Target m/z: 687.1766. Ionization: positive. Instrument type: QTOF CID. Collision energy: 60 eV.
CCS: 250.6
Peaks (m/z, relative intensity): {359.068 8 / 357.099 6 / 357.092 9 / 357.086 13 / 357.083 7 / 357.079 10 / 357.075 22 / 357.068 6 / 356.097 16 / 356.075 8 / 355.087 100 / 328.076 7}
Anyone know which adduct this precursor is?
[2M+H]+
Neutral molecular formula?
C16H14ClN5O2
